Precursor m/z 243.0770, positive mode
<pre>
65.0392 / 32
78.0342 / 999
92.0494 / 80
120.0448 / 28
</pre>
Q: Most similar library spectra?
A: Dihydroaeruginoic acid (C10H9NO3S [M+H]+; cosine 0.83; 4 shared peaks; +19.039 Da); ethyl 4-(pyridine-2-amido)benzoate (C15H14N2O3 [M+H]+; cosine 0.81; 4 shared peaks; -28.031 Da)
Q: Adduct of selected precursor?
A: [M+H]+
Q: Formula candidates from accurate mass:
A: C5H12ClFN6O2 (+1.2 ppm), C13H10N2O3 (+2.4 ppm), C11H7FN6 (-7.8 ppm); 23 CHNOPSFCl formulas within 10 ppm
Q: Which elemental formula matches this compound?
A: C13H10N2O3
Q: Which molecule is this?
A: 4-(pyridine-2-amido)benzoic acid
Q: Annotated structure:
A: O=C(O)c1ccc(NC(=O)c2ccccn2)cc1
Q: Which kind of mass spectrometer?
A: Bruker timsTOF Pro 2
Q: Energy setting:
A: 60 eV
Q: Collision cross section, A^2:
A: 157.8
